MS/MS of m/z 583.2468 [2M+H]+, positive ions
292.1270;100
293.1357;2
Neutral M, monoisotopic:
291.1195
Candidate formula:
C12H16F3N3O2
What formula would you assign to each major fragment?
292.1270 C12H17F3N3O2+
Instrument:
Bruker timsTOF Pro 2
CE:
20 eV
Collision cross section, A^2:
235.9
